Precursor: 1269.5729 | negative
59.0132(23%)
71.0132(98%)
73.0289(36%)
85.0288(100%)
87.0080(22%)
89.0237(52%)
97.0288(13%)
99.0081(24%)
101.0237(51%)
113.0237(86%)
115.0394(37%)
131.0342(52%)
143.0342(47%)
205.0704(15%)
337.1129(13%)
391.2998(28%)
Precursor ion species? [M+HCOO]-. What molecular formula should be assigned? C57H92O28. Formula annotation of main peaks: 131.0342 C5H7O4-, 113.0237 C5H5O3-, 89.0237 C3H5O3-, 85.0288 C4H5O2-, 71.0132 C3H3O2-. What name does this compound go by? Platycodin D. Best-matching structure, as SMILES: CC1OC(OC2C(OC(=O)C34CCC(C)(C)CC3C3=CCC5C6(C)CC(O)C(OC7OC(CO)C(O)C(O)C7O)C(CO)(CO)C6CCC5(C)C3(C)CC4O)OCC(O)C2O)C(O)C(O)C1OC1OCC(O)C(OC2OCC(O)(CO)C2O)C1O. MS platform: Orbitrap ID-X. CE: merged NCE 15/20/60.
